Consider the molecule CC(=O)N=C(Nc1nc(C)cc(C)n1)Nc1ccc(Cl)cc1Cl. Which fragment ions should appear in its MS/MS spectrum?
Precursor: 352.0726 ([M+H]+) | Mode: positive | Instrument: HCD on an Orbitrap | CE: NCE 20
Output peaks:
124.086   224 = C6H10N3+
149.082   702 = C7H9N4+
166.097   36
191.092   32 = C9H11N4O+
293.035   942 = C13H11Cl2N4+
310.062   262 = C13H14Cl2N5+
352.072   1000 = C15H16Cl2N5O+
